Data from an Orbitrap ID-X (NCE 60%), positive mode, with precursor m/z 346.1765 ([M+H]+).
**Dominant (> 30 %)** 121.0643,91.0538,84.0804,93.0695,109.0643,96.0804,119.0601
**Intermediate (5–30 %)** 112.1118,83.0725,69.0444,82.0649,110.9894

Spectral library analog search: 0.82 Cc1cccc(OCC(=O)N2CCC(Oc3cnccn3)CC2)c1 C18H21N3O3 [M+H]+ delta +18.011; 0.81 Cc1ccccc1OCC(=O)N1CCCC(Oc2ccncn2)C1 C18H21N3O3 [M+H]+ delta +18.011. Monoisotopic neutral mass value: 345.1689. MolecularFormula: C18H23N3O4. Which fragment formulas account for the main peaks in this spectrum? 121.0643 C8H9O+, 119.0601 C7H7N2+, 112.1118 C7H14N+, 109.0643 C7H9O+, 96.0804 C6H10N+, 93.0695 C7H9+, 91.0538 C7H7+, 84.0804 C5H10N+. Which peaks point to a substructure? 84.0804 = tetrahydropyridinium (piperidine type). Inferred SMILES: Cc1cccc(OCC(=O)N2CCCC(OCc3nc(C)no3)C2)c1. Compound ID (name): 1-{3-[(3-METHYL-1,2,4-OXADIAZOL-5-YL)METHOXY]PIPERIDIN-1-YL}-2-(3-METHYLPHENOXY)ETHAN-1-ONE.
